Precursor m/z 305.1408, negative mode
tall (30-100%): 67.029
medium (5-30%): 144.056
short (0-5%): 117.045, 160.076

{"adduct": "[M-H]-", "formula": "C18H18N4O", "groups": "amide; benzene ring; pyridine; pyrazole", "smiles": "N(C(=O)c1ccc(-n2cccn2)nc1)c1c(C)cc(C)cc1C", "instrument": "Orbitrap ID-X", "collision_energy": "NCE 60"}
